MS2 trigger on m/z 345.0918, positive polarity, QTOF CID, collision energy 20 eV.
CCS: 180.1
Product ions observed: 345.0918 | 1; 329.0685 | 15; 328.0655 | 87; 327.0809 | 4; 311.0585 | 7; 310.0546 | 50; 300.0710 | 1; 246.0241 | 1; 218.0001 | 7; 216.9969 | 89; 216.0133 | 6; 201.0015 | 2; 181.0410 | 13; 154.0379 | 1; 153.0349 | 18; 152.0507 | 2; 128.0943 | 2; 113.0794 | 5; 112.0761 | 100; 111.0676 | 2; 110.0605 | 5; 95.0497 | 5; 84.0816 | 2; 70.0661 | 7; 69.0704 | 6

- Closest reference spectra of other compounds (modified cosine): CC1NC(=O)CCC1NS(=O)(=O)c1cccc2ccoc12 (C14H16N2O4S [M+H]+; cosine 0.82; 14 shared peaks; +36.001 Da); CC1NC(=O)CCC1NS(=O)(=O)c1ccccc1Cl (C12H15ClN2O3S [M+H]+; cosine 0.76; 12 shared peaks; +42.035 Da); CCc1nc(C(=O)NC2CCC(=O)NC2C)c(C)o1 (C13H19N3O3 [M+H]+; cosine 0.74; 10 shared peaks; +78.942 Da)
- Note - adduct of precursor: [M+H]+
- Write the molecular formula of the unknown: C14H17FN2O5S
- Characteristic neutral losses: H3N (ammonia) to 328.0655
- Note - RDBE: 7
- Suggested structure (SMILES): Cc1cc(S(=O)(=O)NCC2(CC(N)=O)CC2)cc(C(=O)O)c1F
